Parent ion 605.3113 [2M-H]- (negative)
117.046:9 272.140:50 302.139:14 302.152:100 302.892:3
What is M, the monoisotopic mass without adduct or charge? 303.1583. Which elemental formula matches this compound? C16H21N3O3. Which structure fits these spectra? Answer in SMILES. O=C(NC1CCC(CO)CC1)c1cccc2[nH]c(CO)nc12. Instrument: Bruker timsTOF Pro 2. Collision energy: 60 eV. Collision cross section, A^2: 234.8.
